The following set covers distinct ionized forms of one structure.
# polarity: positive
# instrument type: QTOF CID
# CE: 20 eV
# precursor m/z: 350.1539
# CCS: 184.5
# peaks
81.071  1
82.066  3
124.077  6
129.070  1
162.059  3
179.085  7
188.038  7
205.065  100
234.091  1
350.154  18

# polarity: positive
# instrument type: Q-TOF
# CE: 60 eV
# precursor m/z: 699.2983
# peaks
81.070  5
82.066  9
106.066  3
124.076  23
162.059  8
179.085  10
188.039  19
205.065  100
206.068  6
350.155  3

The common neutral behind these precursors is 349.1466 from 350.1539 as [M+H]+, 349.1455 from 699.2983 as [2M+H]+.
FORMULA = C17H23N3O3S
FRAGMENTS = from the [M+H]+ precursor, 188.038 C7H10NO3S+, 124.077 C7H10NO+, 82.066 C5H8N+
SMILES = C1(NC(=O)N2CCC(CS(N)(=O)=O)CC2)C2Cc3ccccc3C21
